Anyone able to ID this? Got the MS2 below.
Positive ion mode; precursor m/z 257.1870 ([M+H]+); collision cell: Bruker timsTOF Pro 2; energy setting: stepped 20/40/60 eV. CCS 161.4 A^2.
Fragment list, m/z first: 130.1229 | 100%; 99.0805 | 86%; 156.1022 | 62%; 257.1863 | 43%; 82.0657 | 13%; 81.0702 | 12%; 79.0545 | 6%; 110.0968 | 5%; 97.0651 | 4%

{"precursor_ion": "C13H25N2O3+", "formula": "C13H24N2O3", "smiles": "CN(CC1CCOCC1)C(=O)NC1CCOCC1"}
